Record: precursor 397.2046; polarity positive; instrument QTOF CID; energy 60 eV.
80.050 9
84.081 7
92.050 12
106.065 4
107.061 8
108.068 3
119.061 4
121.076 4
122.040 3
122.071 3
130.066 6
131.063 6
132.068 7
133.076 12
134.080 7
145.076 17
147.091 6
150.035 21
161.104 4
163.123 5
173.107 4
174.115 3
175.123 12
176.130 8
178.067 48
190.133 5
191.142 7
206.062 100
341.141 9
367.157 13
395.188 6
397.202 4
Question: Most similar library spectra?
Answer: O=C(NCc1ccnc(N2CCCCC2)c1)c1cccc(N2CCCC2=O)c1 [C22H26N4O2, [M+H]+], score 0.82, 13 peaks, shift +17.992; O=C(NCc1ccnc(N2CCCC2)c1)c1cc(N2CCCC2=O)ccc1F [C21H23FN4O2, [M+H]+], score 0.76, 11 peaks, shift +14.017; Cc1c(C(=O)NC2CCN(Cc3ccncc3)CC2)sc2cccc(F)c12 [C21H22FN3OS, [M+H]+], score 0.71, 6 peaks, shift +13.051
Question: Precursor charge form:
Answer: [M+H]+
Question: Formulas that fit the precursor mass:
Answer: C20H30FN2O3P (-1.2 ppm), C15H30F5N2O2P (+2.1 ppm), C14H29F5N4OS (-2.3 ppm), C22H25FN4O2 (+3.0 ppm), C18H34Cl2N2O3 (+6.8 ppm); 77 CHNOPSFCl formulas within 10 ppm
Question: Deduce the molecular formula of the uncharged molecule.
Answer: C22H25FN4O2
Question: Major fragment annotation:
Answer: 367.157 C20H20FN4O2+; 206.062 C11H9FNO2+; 178.067 C10H9FNO+; 150.035 C8H5FNO+; 145.076 C9H9N2+
Question: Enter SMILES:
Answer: c1cnc(N2CCCCC2)cc1CNC(=O)c1cc(N2CCCC2=O)ccc1F
